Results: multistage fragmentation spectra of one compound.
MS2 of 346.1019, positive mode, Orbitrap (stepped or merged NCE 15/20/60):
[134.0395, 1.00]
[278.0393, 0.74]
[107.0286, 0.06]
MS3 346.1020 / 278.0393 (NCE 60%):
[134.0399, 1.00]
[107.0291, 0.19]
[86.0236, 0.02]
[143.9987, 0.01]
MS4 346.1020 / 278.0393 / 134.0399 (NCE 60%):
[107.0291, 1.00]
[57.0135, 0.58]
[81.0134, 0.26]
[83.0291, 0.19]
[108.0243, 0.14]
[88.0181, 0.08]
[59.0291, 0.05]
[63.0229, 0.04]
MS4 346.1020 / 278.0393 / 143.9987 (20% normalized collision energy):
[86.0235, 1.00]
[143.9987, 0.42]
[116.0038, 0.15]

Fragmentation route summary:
C17H17FN3O2S+, minus C5H8 gives C12H9FN3O2S+, minus C4H4N2O2S gives C8H5FN+
C17H17FN3O2S+, minus C5H8 gives C12H9FN3O2S+, minus C8H5FN gives C4H4N2O2S+
Adduct: [M+H]+
Formula: C17H16FN3O2S
Smiles: c1(SCc2cc(C#N)ccc2F)nc(O)cc(=O)n1C1CCCC1
